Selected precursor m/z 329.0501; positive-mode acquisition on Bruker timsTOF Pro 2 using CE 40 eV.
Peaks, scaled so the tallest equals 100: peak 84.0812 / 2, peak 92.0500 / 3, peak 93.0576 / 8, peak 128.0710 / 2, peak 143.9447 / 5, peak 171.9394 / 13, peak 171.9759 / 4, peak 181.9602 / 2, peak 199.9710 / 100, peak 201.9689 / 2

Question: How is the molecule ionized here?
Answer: [M+H]+
Question: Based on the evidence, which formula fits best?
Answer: C13H17BrN2O3
Question: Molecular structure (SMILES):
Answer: CCn1cc(Br)cc1C(=O)N1CCCC(C(=O)O)C1
